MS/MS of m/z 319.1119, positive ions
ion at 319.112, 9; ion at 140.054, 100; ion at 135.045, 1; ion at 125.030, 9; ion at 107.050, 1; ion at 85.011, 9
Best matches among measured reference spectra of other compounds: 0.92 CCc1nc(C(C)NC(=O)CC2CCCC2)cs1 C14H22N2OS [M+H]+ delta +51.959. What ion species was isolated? [M+H]+. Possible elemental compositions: C16H18N2O3S (+2.5 ppm), C17H11FN6 (+5.3 ppm), C9H18F3N4O3P (-7.0 ppm), C13H19F5OS (-9.6 ppm); 65 CHNOPSFCl formulas within 10 ppm. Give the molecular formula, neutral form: C16H18N2O3S. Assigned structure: CCc1nc(C(C)NC(=O)Cc2ccc(C(=O)O)cc2)cs1. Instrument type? Bruker timsTOF Pro 2. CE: 20/40/60 eV combined. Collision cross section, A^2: 177.0.
